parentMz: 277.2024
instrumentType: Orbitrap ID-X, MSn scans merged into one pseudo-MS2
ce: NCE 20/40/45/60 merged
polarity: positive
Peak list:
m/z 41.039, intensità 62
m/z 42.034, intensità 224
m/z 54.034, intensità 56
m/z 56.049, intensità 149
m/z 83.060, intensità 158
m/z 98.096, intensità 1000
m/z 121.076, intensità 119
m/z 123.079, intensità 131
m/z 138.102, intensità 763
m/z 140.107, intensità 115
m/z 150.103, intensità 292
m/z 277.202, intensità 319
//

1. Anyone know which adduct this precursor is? [M+H]+
2. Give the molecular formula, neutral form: C15H24N4O
3. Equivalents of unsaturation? 6
4. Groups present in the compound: amide; piperidine; pyrimidine
5. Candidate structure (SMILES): CCc1nc(C)cc(NCC2CCN(C(C)=O)CC2)n1
